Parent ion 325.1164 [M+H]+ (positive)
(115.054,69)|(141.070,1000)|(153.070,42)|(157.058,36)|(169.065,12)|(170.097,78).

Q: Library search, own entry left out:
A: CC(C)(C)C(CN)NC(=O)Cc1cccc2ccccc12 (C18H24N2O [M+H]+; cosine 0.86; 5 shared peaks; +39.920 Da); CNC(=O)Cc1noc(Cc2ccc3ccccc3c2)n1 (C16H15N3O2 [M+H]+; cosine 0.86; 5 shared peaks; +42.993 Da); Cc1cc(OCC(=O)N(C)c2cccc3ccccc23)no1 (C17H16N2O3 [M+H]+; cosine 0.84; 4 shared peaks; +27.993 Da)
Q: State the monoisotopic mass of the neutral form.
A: 324.1086
Q: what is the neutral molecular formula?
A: C16H15F3N2O2
Q: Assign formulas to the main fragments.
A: 170.097 C12H12N+, 153.070 C12H9+, 141.070 C11H9+
Q: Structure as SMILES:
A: O=C(CNC(=O)Cc1ccc2ccccc2c1)NCC(F)(F)F
Q: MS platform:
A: Bruker timsTOF Pro 2
Q: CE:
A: 40 eV
Q: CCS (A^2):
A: 176.5
